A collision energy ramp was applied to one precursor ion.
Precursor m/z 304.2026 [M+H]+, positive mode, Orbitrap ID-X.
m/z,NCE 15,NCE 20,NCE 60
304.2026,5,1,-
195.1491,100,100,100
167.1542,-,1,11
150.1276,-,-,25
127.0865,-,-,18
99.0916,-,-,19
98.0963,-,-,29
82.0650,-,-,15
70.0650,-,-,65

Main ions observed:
195.1491 C11H19N2O+; 167.1542 C10H19N2+; 150.1276 C10H16N+; 127.0865 C6H11N2O+; 99.0916 C5H11N2+; 98.0963 C6H12N+; 82.0650 C5H8N+; 70.0650 C4H8N+
Best-fit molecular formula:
C17H25N3O2
What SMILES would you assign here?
Cc1cnccc1OCC1CCN(C2CCCNC2=O)CC1
Known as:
4-{[(3-methylpyridin-4-yl)oxy]methyl}-[1,3'-bipiperidine]-2'-one
